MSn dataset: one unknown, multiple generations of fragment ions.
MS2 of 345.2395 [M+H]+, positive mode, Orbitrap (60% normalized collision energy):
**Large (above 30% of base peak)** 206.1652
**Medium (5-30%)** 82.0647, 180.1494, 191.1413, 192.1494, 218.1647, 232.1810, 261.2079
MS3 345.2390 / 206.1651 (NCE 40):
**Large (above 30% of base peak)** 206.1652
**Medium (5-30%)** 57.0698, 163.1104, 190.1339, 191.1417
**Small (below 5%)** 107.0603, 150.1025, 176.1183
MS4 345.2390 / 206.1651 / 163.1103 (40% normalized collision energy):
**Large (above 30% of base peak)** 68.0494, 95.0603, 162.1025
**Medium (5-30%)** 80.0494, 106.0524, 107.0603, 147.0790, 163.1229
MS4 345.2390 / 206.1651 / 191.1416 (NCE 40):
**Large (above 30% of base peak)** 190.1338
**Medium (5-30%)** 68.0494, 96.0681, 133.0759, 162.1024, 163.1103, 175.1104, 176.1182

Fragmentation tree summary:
C18H29N6O+, minus C6H9N3O gives C12H20N3+, minus C3H7 gives C9H13N3+
C18H29N6O+, minus C6H9N3O gives C12H20N3+, minus CH3 gives C11H17N3+
What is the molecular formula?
C18H28N6O
Proposed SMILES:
CCc1cc(N2CCN(Cc3nnc(C)o3)CC2)nc(C(C)(C)C)n1
